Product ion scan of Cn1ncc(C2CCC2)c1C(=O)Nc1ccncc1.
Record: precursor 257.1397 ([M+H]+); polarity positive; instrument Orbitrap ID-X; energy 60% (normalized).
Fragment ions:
MAJOR, 30-100%	96.0440, 135.0549
MODERATE, 5-30%	42.0337, 66.0335, 67.0539, 79.0539, 80.0491, 91.0539, 93.0570, 94.0648, 95.0600, 106.0648, 107.0600, 108.0804, 119.0600, 120.0678, 121.0392, 133.0756, 135.0913
